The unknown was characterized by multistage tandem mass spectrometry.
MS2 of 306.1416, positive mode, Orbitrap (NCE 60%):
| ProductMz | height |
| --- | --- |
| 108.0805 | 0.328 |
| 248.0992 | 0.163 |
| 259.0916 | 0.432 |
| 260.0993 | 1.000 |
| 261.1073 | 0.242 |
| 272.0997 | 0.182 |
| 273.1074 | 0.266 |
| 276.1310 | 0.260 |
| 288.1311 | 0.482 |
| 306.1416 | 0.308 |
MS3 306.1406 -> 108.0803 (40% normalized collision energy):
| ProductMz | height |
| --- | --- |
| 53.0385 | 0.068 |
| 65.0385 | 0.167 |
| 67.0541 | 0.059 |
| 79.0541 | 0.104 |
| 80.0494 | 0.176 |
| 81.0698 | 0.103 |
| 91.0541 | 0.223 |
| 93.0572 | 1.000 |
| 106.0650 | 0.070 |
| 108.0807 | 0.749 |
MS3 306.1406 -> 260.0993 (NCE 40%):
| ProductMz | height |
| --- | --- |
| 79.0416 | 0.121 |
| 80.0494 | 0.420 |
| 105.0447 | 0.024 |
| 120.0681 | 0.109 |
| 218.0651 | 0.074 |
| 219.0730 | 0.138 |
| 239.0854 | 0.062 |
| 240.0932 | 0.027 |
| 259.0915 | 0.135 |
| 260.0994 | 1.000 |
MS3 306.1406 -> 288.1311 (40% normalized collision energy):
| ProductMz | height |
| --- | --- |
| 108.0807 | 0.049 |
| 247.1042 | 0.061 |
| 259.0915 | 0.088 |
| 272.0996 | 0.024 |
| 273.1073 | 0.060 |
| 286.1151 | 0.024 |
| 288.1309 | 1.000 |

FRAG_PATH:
C16H18F2N3O+ -(C2H6O)-> C14H12F2N3+
C16H18F2N3O+ -(H2O)-> C16H16F2N3+
ADDUCT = [M+H]+
FORMULA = C16H17F2N3O
SMILES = Cc1nc(Nc2ccc(F)cc2F)cc(C2CCOCC2)n1
